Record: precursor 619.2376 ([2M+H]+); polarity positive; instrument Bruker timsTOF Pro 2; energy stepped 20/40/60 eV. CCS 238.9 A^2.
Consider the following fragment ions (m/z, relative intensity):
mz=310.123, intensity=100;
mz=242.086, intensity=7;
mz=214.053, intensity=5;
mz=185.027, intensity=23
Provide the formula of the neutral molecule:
C14H19N3O3S
SMILES:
COc1ccc(C)cc1S(=O)(=O)NCCCn1ccnc1
